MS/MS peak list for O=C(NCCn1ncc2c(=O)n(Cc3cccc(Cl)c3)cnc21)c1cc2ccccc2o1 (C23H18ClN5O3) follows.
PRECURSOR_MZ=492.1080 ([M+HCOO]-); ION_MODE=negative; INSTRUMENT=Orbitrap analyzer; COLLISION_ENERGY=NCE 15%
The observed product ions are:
44.998	999
446.102	401	C23H17ClN5O3-
259.038	326
